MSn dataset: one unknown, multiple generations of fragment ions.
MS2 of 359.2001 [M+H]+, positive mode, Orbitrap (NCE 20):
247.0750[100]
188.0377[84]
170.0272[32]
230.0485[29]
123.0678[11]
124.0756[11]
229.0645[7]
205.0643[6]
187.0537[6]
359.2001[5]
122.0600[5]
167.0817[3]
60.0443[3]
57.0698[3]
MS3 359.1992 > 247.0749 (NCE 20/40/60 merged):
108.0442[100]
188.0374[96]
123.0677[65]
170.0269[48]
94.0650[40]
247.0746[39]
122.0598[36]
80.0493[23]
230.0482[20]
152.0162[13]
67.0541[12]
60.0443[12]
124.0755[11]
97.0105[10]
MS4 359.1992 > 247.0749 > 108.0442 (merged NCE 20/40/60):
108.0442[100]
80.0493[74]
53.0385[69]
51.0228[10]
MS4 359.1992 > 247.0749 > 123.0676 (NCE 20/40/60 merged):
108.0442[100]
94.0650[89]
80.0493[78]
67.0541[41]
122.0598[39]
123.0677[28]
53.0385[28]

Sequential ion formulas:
C17H31N2O4S+ -(C8H16)-> C9H15N2O4S+ -(C3H9NO3S)-> C6H6NO+
C17H31N2O4S+ -(C8H16)-> C9H15N2O4S+ -(C2H6NO3S)-> C7H9NO+
Provide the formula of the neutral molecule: C17H30N2O4S. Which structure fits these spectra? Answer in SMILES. CC(=O)N1CC2(C1)C(C(=O)NC(C)(C)CC(C)(C)C)CCS2(=O)=O. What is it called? 2-acetyl-5,5-dioxo-N-(2,4,4-trimethylpentan-2-yl)-5lambda6-thia-2-azaspiro[3.4]octane-8-carboxamide.
